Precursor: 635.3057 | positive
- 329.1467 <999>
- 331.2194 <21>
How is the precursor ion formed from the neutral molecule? [2M+Na]+. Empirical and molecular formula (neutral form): C16H22N2O4. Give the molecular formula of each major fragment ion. 329.1467 C16H22N2NaO4+. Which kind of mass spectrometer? Bruker timsTOF Pro 2. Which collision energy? stepped 20/40/60 eV. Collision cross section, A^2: 246.5.
